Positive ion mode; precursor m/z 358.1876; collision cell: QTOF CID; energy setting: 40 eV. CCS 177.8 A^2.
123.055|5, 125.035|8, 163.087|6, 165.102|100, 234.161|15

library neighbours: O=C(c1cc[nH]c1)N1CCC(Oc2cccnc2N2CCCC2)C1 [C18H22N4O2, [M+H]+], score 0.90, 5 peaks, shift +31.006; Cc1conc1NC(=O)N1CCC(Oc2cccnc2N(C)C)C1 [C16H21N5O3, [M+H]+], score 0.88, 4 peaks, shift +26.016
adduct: [M+H]+
formula: C18H23N5O3
fragments: 234.161 C13H20N3O+, 165.102 C9H13N2O+, 163.087 C9H11N2O+, 125.035 C5H5N2O2+, 123.055 C6H7N2O+
smiles: Cc1cc(NC(=O)N2CCC(Oc3cccnc3N3CCCC3)C2)no1
